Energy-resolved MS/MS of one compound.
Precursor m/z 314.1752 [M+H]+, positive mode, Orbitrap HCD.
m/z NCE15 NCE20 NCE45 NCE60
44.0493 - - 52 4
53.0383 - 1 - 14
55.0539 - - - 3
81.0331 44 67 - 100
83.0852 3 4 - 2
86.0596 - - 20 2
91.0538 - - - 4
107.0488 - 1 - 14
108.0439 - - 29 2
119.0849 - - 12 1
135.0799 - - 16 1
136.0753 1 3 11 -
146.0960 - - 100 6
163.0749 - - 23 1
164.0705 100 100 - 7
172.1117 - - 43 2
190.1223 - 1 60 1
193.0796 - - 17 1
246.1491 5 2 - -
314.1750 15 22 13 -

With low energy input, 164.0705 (C9H10NO2+) is the prominent product ion; with high energy input, 81.0331 (C5H5O+) is.
fragments	190.1223 C12H16NO+, 172.1117 C12H14N+, 164.0705 C9H10NO2+, 163.0749 C10H11O2+, 146.0960 C10H12N+, 136.0753 C8H10NO+, 135.0799 C9H11O+, 119.0849 C9H11+
formula	C19H23NO3
smiles	O=C(COc1ccc(C2CCCCC2)cc1)NCc1ccco1
